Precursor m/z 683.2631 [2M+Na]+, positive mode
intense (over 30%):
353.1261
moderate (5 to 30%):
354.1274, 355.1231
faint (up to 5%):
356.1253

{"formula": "C13H22N4O4S", "instrument": "Bruker timsTOF Pro 2", "collision_energy": "40 eV", "ccs": "263.8"}
